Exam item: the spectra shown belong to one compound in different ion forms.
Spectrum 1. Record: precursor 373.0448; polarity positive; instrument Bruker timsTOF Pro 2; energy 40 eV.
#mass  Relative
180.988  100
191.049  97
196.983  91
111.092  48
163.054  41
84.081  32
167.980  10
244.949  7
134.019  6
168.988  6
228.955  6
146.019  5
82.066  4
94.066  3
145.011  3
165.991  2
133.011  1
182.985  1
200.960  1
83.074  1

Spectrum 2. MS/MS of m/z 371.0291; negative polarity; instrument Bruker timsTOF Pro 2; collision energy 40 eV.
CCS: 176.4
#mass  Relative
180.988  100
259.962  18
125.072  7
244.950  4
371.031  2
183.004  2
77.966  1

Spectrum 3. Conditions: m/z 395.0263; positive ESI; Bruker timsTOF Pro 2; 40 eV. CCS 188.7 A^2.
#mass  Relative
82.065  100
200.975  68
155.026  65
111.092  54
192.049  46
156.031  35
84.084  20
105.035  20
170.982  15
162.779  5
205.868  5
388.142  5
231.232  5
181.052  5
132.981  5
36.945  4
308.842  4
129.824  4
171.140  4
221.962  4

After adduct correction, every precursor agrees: 372.0375 from 373.0448 as [M+H]+; 372.0364 from 371.0291 as [M-H]-; 372.0371 from 395.0263 as [M+Na]+.
Q: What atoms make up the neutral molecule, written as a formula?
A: C15H17ClN2O3S2
Q: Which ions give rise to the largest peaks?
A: from the [M+H]+ precursor, 244.949 C9H6ClO2S2+; 180.988 C9H6ClS+; 168.988 C8H6ClS+; 111.092 C6H11N2+; 84.081 C5H10N+
Q: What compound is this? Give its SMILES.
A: c1(C)sc2ccc(Cl)cc2c1S(=O)(=O)NC1CCCCNC1=O
